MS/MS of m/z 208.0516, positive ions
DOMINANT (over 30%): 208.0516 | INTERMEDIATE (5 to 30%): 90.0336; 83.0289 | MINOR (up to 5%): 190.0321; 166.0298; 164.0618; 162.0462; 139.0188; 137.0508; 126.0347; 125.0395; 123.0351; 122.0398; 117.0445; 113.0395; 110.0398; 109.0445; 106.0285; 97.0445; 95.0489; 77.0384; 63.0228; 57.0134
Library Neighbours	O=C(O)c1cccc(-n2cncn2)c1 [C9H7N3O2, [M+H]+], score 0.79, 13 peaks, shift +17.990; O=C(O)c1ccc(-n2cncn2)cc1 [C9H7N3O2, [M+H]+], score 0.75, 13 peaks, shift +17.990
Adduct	[M+H]+
Formula	C9H6FN3O2
Precursor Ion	C9H7FN3O2+
Fragments	125.0395 C7H6FO+
Smiles	O=C(O)c1ccc(-n2cncn2)c(F)c1
Instrument	Orbitrap ID-X, MSn scans merged into one pseudo-MS2
Collision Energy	NCE 15/20/40/45/60 merged
